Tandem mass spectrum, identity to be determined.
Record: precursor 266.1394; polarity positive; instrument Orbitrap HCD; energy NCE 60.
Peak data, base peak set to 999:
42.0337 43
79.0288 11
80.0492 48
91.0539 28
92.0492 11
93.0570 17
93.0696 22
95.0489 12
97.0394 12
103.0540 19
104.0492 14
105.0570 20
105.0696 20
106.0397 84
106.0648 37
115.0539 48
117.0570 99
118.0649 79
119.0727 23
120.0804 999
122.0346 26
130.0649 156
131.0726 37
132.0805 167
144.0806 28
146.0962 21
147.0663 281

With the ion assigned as [M+H]+, the free molecule has mass 266.1394 - 1.0073 = 265.1321.
Against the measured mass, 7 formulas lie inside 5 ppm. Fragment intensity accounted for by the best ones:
C7H19N7O2S +0.1 ppm, 7%
C7H16F5N5 -1.7 ppm, 44%
C15H15N5 -2.3 ppm, 98%
C14H19NO4 +2.7 ppm, 82%
C12H21F2NOS +3.5 ppm, 6%
Result: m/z 147.0663 explained (C7H7N4+, C15H15N5); not explained (C14H19NO4).
The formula C15H15N5 best accounts for the observed fragments, at -2.3 ppm and RDBE 11.
Consistent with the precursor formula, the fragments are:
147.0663 C7H7N4+, loss of C8H9N
132.0805 C9H10N+, loss of C6H6N4
130.0649 C9H8N+, loss of C6H8N4
120.0804 C8H10N+, loss of C7H6N4
118.0649 C8H8N+, loss of C7H8N4
117.0570 C8H7N+, loss of C7H9N4
106.0397 C5H4N3+, loss of C10H12N2
Identity: 6-[3-(pyridin-4-yl)piperidin-1-yl]pyrazine-2-carbonitrile, C15H15N5, structure N#Cc1cncc(N2CCCC(c3ccncc3)C2)n1.
